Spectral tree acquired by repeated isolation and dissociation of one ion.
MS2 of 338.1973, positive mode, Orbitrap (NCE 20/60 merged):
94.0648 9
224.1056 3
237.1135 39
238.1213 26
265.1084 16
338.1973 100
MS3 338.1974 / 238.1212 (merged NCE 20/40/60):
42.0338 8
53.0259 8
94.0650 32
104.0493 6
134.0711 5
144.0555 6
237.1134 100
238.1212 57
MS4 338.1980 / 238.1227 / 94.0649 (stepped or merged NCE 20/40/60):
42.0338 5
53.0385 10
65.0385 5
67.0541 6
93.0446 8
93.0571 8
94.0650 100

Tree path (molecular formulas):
C19H24N5O+, minus C5H10NO gives C14H14N4+
ADDUCT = [M+H]+
FORMULA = C19H23N5O
SMILES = CCCCNC(=O)Cc1c(C)nc2nc(-c3ccccc3)nn2c1C
NAME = N-BUTYL-2-{5,7-DIMETHYL-2-PHENYL-[1,2,4]TRIAZOLO[1,5-A]PYRIMIDIN-6-YL}ACETAMIDE
